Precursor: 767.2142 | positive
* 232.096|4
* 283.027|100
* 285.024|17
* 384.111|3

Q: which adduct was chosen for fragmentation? [2M+H]+
Determine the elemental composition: C20H18ClN3O3
What's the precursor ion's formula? C40H37Cl2N6O6+
Fragmentation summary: 283.027 C15H8ClN2O2+
RDBE: 13
SMILES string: O=C(c1ccccc1-c1nc(-c2cccc(Cl)c2)no1)N1CCCC(O)C1
Instrument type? Bruker timsTOF Pro 2
Collision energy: 60 eV
Collision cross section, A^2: 260.4
